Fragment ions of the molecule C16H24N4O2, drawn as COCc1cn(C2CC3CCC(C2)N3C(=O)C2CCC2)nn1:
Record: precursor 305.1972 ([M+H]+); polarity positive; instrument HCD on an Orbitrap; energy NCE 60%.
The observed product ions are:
55.0540	19	C4H7+
67.0539	11	C5H7+
68.0492	12	C4H6N+
82.0648	3	C5H8N+
91.0539	4	C7H7+
93.0696	7	C7H9+
108.0442	5	C6H6NO+
108.0806	3	C7H10N+
110.0962	100	C7H12N+
163.1230	6
